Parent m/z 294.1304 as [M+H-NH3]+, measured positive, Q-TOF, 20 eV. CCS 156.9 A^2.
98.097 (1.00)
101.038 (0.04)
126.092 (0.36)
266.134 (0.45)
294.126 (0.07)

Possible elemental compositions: C16H20F2N2O2 (+1.3 ppm), C14H25F2O3P (-4.1 ppm), C15H25ClF2O2 (-4.6 ppm), C16H23FN2OS (-5.9 ppm), C14H19F5N2 (+9.1 ppm); 28 CHNOPSFCl formulas within 10 ppm
Provide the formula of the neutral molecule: C16H20F2N2O2
NEUTRAL_LOSSES: CO (carbon monoxide) to 266.134
Molecule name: 1-[3-(2,3-difluorophenyl)propanoyl]-6-methylpiperidine-3-carboxamide
Tentative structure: CC1CCC(C(N)=O)CN1C(=O)CCc1cccc(F)c1F
